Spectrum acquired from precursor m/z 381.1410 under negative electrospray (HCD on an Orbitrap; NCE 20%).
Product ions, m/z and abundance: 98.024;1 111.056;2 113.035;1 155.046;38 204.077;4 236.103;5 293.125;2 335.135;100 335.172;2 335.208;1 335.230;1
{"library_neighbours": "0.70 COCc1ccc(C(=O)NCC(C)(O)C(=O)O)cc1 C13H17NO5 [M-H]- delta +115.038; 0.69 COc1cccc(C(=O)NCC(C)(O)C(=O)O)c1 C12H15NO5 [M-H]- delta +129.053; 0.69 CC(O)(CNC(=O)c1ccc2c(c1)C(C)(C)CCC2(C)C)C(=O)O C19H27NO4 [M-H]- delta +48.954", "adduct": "[M+HCOO]-", "candidate_formulas": "C18H25ClN2S (+0.3 ppm), C10H21ClN8O3 (+0.8 ppm), C15H20N4O5 (-1.7 ppm), C16H21FN4OS (+2.3 ppm), C20H26Cl2 (+4.9 ppm); 22 CHNOPSFCl formulas within 5 ppm", "formula": "C15H20N4O5", "smiles": "CNC(=O)c1ccc(OC)c(NC(=O)CNC(=O)CNC(C)=O)c1"}
